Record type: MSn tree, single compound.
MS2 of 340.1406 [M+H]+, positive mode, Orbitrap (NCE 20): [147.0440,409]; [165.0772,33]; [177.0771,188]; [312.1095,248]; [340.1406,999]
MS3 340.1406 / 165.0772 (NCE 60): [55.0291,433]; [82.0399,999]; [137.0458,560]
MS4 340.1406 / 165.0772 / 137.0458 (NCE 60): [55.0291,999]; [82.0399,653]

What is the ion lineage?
C17H18N5O3+, minus C10H9NO2 gives C7H9N4O+, minus C2H4 gives C5H5N4O+
formula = C17H17N5O3
smiles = CCOc1nccn2c(CNC(=O)c3ccc(C(C)=O)cc3)nnc12
